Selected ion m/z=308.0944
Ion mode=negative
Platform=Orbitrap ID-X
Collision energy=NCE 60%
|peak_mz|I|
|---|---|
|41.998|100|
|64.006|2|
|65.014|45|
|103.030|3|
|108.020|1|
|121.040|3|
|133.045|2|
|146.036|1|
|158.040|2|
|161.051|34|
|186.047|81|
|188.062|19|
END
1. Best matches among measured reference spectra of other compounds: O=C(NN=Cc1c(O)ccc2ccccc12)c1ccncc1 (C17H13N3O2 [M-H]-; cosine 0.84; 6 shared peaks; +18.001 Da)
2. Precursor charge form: [M-H]-
3. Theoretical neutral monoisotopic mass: 309.1026
4. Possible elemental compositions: C13H18F3NO2S (+2.1 ppm), C11H21ClN3O3P (+2.5 ppm), C16H12FN5O (-2.9 ppm); 21 CHNOPSFCl formulas within 5 ppm
5. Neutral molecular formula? C16H12FN5O
6. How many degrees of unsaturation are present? 13
7. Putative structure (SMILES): O=C(NN=Cc1cn[nH]c1-c1ccc(F)cc1)c1ccncc1
8. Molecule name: N'-{[3-(4-fluorophenyl)-1H-pyrazol-4-yl]methylene}isonicotinohydrazide
